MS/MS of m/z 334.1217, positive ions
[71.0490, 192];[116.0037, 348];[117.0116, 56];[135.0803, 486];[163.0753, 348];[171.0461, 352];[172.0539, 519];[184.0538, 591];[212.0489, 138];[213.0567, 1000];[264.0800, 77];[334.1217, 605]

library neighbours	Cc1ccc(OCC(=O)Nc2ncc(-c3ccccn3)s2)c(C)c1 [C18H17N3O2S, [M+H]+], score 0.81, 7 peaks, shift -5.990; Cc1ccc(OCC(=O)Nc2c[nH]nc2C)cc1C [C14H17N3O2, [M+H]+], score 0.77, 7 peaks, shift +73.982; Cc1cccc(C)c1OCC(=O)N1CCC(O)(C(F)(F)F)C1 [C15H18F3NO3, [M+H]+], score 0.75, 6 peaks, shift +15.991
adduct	[M+H]+
formula	C16H19N3O3S
smiles	C1(c2nnc(NC(=O)COc3c(C)cccc3C)s2)CCCO1
instrument	Orbitrap ID-X
collision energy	30% (normalized)
